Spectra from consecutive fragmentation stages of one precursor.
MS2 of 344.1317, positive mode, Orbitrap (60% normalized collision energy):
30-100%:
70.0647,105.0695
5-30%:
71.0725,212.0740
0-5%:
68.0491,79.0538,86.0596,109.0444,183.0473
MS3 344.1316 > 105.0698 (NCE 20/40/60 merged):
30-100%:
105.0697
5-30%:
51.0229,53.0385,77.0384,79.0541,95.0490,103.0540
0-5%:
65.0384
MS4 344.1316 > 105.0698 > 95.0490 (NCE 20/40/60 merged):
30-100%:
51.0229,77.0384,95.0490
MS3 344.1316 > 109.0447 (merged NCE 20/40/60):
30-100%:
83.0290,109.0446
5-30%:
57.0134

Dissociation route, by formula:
C19H22NO3S+ -(C11H13NO3S)-> C8H9+
Precursor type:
[M+H]+
Molecular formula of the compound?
C19H21NO3S
Propose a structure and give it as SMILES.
Cc1cccc(CC(=O)N2CCC(S(=O)(=O)c3ccccc3)C2)c1
